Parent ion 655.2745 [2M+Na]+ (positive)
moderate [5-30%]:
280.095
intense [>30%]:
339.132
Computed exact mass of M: 316.1423. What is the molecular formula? C17H20N2O4. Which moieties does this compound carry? amide; alcohol; benzene ring; piperidine; furan. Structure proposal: Cc1c(C(=O)N2CCCC(O)(CC(N)=O)C2)oc2ccccc12. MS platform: Bruker timsTOF Pro 2. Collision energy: 60 eV. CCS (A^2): 243.5.
